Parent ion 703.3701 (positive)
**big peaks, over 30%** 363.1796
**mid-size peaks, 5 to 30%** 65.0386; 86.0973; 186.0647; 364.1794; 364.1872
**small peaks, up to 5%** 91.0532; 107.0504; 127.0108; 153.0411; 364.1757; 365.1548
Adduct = [2M+Na]+
Formula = C19H24N4O2
Fragments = 363.1796 C19H24N4NaO2+, 186.0647 C8H9N3NaO+, 107.0504 C7H7O+, 91.0532 C7H7+, 65.0386 C5H5+
Smiles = COc1cccc2c1CCN(C(=O)NC1CCc3[nH]ncc3C1)CC2
Name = 6-methoxy-N-(4,5,6,7-tetrahydro-1H-indazol-5-yl)-2,3,4,5-tetrahydro-1H-3-benzazepine-3-carboxamide
Instrument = Bruker timsTOF Pro 2
Collision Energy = 60 eV
Ccs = 253.1
